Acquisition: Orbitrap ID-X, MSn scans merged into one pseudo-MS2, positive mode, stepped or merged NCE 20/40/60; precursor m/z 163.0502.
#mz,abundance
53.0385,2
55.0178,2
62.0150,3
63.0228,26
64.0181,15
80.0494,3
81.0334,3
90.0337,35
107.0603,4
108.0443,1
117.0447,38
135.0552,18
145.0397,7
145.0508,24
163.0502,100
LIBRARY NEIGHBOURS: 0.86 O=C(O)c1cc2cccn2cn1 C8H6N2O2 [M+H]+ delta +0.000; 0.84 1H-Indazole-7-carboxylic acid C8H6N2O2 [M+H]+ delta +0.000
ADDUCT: [M+H]+
FORMULA: C8H6N2O2
SMILES: O=C(O)c1cccc2[nH]cnc12
